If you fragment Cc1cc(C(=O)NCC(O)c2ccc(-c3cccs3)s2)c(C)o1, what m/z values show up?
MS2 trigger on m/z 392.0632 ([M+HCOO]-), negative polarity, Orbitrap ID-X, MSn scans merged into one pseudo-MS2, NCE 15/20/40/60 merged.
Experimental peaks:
41.0030 [11]
41.9982 [21]
44.9976 [100]
56.9797 [7]
84.0087 [38]
93.0343 [4]
94.0294 [11]
95.0498 [27]
100.0400 [7]
108.0451 [37]
110.0607 [4]
122.0243 [17]
137.0477 [10]
138.0555 [12]
150.0554 [29]
152.0710 [11]
164.9828 [5]
165.0424 [16]
180.0655 [94]
346.0551 [9]
